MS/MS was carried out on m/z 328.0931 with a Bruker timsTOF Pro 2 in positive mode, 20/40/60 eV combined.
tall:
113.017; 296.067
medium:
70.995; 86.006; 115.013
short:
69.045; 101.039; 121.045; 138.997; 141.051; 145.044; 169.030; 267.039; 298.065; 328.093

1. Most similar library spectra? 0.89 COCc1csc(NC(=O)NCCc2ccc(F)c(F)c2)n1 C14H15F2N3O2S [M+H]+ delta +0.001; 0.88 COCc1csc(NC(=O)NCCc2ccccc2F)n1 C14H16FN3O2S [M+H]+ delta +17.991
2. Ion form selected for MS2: [M+H]+
3. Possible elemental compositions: C15H19FNO2PS (0.0 ppm), C14H15F2N3O2S (+1.6 ppm), C17H14FN3OS (+5.1 ppm); 68 CHNOPSFCl formulas within 10 ppm
4. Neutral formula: C14H15F2N3O2S
5. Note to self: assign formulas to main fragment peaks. 296.067 C13H12F2N3OS+, 141.051 C8H7F2+, 113.017 C4H5N2S+, 86.006 C3H4NS+, 69.045 C3H5N2+
6. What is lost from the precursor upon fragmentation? CH4O (methanol) to 296.067
7. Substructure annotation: methoxy; urea; benzene ring; thiazole; aryl fluoride
8. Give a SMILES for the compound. COCc1csc(NC(=O)NCCc2cc(F)ccc2F)n1
